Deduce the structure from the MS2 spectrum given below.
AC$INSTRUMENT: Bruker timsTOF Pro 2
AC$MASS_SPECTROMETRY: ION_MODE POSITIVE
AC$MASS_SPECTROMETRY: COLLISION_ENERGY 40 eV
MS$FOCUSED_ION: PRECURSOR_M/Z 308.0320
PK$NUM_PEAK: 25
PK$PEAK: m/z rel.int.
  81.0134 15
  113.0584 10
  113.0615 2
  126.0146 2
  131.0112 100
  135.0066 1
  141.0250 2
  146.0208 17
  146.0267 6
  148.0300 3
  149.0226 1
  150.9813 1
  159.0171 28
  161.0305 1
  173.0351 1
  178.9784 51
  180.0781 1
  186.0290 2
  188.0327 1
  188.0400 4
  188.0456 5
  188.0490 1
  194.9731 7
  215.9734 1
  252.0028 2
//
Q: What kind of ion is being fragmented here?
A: [M+H]+
Q: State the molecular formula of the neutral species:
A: C10H8F3N3O3S
Q: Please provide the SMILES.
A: CCc1nc(NS(=O)(=O)c2cc(F)c(F)c(F)c2)no1
Q: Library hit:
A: N-(5-ethyl-1,2,4-oxadiazol-3-yl)-3,4,5-trifluorobenzene-1-sulfonamide
